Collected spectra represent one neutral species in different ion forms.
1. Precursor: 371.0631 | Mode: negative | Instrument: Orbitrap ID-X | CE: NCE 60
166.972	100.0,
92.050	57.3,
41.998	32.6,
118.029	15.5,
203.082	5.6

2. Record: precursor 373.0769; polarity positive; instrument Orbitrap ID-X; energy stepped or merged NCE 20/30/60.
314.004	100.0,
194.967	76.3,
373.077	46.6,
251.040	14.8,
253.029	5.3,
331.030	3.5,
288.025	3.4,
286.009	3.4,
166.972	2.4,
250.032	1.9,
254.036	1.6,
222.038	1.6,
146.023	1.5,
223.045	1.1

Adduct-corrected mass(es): 372.0704 from 371.0631 as [M-H]-, 372.0696 from 373.0769 as [M+H]+.
FORMULA	C19H17ClN2O2S
FRAGMENTS	from the [M-H]- precursor, 203.082 C11H11N2O2-, 118.029 C7H4NO-, 92.050 C6H6N-, 41.998 CNO-
SMILES	O=C(NC(C)C)c1cccc(NC(=O)c2sc3ccccc3c2Cl)c1
